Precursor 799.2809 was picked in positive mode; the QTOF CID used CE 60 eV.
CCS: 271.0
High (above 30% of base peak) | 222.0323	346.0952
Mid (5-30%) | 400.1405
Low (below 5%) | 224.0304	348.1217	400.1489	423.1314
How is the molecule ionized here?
[2M+H]+
Identify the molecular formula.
C21H22ClN3O3
Compound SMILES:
O=C(NCc1ccnc(OCC2CC2)c1)c1cc(N2CCCC2=O)ccc1Cl
